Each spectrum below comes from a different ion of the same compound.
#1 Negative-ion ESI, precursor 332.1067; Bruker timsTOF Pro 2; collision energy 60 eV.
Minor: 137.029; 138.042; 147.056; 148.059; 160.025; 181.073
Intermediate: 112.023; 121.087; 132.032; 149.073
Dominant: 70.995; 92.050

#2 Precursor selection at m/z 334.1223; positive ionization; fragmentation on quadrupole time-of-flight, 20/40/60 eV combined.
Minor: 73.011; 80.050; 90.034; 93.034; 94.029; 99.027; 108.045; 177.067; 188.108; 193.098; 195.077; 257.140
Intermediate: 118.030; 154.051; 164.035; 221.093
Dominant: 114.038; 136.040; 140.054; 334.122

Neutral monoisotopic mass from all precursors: 333.1140 from 332.1067 as [M-H]-; 333.1150 from 334.1223 as [M+H]+.
- What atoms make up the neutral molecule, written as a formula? C16H19N3O3S
- Exercise: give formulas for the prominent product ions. from the [M+H]+ precursor, 221.093 C11H13N2O3+; 140.054 C7H10NS+; 136.040 C7H6NO2+; 118.030 C7H4NO+; 114.038 C5H8NS+
- Tentative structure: Cc1nc(C)c(C(C)N(C)C(=O)c2ccc(C(=O)O)c(C)n2)s1
